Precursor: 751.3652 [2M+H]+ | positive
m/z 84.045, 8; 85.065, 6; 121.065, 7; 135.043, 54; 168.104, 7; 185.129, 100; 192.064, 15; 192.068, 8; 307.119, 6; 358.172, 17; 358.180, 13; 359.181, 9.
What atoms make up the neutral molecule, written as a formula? C19H25N3O5. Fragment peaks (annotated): 192.064 C10H10NO3+, 185.129 C9H17N2O2+, 168.104 C9H14NO2+, 135.043 C8H7O2+, 121.065 C8H9O+, 85.065 C5H9O+, 84.045 C4H6NO+. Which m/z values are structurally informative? 135.043 = methylenedioxybenzyl or methoxybenzoyl. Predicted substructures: amide, lactam, methoxy, benzene ring. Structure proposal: COc1cccc(C(=O)NCC(=O)NC2CCC(=O)NC2C2CCCO2)c1. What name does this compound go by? 2-[(3-methoxyphenyl)formamido]-N-[6-oxo-2-(oxolan-2-yl)piperidin-3-yl]acetamide. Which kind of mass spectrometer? Bruker timsTOF Pro 2. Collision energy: 60 eV. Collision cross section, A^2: 265.0.
